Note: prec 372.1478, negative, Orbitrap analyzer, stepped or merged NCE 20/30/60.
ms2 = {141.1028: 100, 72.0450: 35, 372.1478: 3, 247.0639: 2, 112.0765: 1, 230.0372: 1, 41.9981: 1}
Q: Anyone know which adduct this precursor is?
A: [M-H]-
Q: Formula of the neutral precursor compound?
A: C20H24ClN3O2
Q: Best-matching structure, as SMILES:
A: CNC(=O)C1CCCN(C(=O)NC(C)c2ccc(Cl)c3ccccc23)C1
